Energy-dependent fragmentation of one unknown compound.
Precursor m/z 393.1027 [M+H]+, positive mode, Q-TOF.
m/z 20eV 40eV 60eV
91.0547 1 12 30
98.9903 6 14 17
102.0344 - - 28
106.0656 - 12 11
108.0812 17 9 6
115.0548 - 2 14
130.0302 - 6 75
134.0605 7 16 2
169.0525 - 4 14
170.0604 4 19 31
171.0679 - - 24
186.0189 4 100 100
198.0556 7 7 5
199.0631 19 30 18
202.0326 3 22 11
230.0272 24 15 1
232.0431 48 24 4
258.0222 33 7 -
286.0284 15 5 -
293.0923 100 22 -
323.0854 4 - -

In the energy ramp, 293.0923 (C17H13N2O3+) starts as the base peak and 186.0189 (C10H4NO3+) ends as it.
Formula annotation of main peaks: 293.0923 C17H13N2O3+, 286.0284 C13H8N3O3S+, 186.0189 C10H4NO3+, 134.0605 C8H8NO+, 130.0302 C8H4NO+, 108.0812 C7H10N+, 106.0656 C7H8N+, 102.0344 C7H4N+
Formula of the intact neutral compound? C20H16N4O3S
Any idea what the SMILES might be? C(=O)(Nc1cccc(C)c1)c1oc2ccccc2c1NC(=O)c1snnc1C
Identify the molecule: 4-methyl-N-{2-[(3-methylphenyl)carbamoyl]-1-benzofuran-3-yl}-1,2,3-thiadiazole-5-carboxamide
